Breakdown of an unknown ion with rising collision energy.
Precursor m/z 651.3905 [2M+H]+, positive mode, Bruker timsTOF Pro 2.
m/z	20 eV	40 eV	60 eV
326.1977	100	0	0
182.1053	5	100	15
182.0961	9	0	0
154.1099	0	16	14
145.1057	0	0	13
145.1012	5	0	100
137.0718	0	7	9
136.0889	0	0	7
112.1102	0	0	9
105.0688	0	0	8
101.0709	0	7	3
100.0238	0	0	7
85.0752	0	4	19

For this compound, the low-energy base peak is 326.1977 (C18H24N5O+) and the high-energy base peak is 145.1012 (C11H13+).
Which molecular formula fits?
C18H23N5O
Give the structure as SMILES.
Cc1ccc2c(c1)C(n1cc(CN3CCNC(=O)C3)nn1)CCC2
